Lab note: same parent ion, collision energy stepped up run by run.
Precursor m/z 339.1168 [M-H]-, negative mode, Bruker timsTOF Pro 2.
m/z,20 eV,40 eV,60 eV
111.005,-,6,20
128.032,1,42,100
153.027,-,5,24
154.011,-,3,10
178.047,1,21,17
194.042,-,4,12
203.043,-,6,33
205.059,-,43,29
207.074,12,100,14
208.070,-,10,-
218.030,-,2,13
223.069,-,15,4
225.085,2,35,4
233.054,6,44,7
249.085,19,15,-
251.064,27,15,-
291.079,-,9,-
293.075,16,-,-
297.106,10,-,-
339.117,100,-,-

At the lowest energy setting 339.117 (C16H17F2N2O4-) is the base peak; at the highest, 128.032 (C6H4F2N-) is.
1. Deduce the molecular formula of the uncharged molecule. C16H18F2N2O4
2. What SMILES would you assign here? CCOC(=O)c1cc(F)c(F)cc1NC(=O)C1CCN(C(C)=O)C1
